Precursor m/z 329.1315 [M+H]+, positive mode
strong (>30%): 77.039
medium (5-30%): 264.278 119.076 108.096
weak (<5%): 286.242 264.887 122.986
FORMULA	C18H20N2O2S
DIAGNOSTIC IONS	77.039 = phenyl
SMILES	CCNC(=O)c1c(NC(=O)c2ccccc2)sc2c1CCCC2
NAME	2-benzamido-N-ethyl-4,5,6,7-tetrahydro-1-benzothiophene-3-carboxamide
INSTRUMENT	Bruker timsTOF Pro 2
COLLISION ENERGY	60 eV
CCS	249.5
